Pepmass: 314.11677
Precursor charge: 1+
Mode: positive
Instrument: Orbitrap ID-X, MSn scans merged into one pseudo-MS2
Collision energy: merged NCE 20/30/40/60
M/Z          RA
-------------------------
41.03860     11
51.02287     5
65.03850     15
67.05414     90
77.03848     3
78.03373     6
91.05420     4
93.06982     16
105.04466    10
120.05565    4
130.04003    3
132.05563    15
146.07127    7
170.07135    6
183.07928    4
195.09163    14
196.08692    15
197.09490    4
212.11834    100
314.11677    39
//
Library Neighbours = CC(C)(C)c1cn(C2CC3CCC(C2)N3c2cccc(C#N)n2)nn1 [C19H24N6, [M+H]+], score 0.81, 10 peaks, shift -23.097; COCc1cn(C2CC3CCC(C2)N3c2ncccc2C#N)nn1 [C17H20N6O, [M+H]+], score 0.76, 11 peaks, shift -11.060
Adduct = [M+H]+
Formula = C16H16ClN5
Smiles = N#Cc1ncccc1N1C2CCC1CC(n1cc(Cl)cn1)C2
